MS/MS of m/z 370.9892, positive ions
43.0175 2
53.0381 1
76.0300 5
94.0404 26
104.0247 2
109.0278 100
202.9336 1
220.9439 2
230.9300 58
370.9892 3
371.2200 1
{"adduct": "[M+H]+", "formula": "C13H11IN2O3", "class": "Benzoic acids and derivatives", "smiles": "Cc1occc1C(=O)NNC(=O)c1ccccc1I", "name": "N'-(2-iodobenzoyl)-2-methyl-3-furohydrazide", "instrument": "Orbitrap ID-X", "collision_energy": "merged NCE 15/20/60"}
